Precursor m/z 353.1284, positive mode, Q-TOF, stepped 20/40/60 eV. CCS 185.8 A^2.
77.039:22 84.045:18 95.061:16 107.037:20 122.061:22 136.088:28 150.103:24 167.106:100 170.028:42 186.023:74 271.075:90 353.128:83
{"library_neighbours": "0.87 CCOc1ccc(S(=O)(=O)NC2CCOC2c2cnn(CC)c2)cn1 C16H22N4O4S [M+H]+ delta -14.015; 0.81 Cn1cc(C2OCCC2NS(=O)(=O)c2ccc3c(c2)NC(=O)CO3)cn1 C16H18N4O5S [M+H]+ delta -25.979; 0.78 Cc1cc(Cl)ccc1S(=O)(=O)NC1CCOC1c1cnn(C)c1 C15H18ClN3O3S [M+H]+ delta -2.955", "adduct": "[M+H]+", "formula": "C15H20N4O4S", "fragments": "271.075 C11H15N2O4S+; 186.023 C7H8NO3S+; 170.028 C7H8NO2S+", "groups": "sulfonamide, pyridine, pyrazole", "smiles": "CCOc1ccc(S(=O)(=O)NC2CCOC2c2cnn(C)c2)cn1"}
